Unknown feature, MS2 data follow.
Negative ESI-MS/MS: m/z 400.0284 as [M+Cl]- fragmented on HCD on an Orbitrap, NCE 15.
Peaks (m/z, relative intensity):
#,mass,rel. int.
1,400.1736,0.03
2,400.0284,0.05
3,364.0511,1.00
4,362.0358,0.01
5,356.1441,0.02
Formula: C16H16ClN3O3S
Smiles: CC1Cc2ccccc2N1NC(=O)c1ccc(Cl)c(S(N)(=O)=O)c1
Name: Indapamide
